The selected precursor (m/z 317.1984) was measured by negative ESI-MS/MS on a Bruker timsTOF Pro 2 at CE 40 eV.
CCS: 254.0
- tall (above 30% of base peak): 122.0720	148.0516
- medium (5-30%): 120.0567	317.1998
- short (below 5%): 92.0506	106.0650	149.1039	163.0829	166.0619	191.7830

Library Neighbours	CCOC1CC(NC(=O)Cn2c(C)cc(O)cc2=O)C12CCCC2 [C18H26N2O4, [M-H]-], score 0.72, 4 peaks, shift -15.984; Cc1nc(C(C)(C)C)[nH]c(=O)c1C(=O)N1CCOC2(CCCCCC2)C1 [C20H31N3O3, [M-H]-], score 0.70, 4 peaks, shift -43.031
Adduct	[M-H]-
Candidate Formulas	C17H26N4O2 (+0.3 ppm), C10H26N10S (-1.8 ppm), C14H27FN4O3 (-3.3 ppm), C15H31N2O3P (-4.9 ppm), C16H31ClN2O2 (-5.4 ppm); 13 CHNOPSFCl formulas within 10 ppm
Formula	C17H26N4O2
Fragments	148.0516 C7H6N3O-, 122.0720 C6H8N3-, 120.0567 C6H6N3-
Groups	amide, morpholine
Smiles	O=C(C1CCCc2[nH]nnc21)N1CCOC(C2CCCCC2)C1
